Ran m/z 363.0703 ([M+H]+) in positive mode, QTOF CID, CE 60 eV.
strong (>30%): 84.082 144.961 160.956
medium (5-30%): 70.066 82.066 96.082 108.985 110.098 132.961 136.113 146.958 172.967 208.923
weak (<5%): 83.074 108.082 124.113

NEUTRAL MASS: 362.0623
PRECURSOR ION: C15H21Cl2N2O2S+
FRAGMENTS: 144.961 C6H3Cl2+; 110.098 C7H12N+; 84.082 C5H10N+
DIAGNOSTIC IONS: 70.066 = pyrrolinium (proline/pyrrolidine immonium)
FORMULA: C15H20Cl2N2O2S
RDBE: 6
GROUPS: tertiary amine; sulfonamide; benzene ring; pyrrolidine; aryl chloride
SMILES: O=S(=O)(c1c(Cl)cccc1Cl)N1CCCC1CN1CCCC1
